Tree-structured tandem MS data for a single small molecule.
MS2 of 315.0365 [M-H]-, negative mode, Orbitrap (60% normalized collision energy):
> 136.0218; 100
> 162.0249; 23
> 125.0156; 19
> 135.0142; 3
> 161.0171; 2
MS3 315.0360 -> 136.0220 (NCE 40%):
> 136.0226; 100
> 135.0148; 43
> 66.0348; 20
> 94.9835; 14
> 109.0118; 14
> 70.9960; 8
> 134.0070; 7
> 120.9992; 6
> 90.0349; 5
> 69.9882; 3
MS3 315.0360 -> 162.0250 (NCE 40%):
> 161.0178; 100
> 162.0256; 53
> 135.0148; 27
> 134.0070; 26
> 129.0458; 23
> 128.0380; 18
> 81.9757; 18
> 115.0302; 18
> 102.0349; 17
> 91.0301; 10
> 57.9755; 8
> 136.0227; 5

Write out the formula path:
C16H12ClN2OS- -(C9H6ClNO)-> C7H6NS-
C16H12ClN2OS- -(C8H6ClO)-> C8H6N2S-
FORMULA: C16H13ClN2OS
SMILES: N#Cc1c(NC(=O)Cc2ccc(Cl)cc2)sc2c1CCC2
